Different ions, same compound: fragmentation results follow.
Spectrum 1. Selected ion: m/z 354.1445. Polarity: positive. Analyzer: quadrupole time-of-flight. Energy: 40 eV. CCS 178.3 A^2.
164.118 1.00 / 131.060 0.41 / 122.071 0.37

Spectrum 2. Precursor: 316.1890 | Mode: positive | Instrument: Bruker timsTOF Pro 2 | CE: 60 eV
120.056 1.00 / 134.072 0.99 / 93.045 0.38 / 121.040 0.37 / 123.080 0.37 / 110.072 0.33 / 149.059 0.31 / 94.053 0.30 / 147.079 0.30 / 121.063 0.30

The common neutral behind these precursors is 315.1813 from 354.1445 as [M+K]+, 315.1817 from 316.1890 as [M+H]+.
Question: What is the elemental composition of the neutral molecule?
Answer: C15H21N7O
Question: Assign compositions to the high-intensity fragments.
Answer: from the [M+K]+ precursor, 164.118 C9H14N3+; 131.060 C8H7N2+; 122.071 C6H8N3+
Question: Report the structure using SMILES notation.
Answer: Cc1nnc2n1CC(C(=O)Nc1cccnc1N(C)C)N(C)C2
